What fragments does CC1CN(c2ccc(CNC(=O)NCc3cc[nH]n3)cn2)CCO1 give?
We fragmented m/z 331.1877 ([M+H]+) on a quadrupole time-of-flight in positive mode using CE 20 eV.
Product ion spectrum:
179.119 ... 7; 191.118 ... 100; 234.125 ... 6; 331.188 ... 2
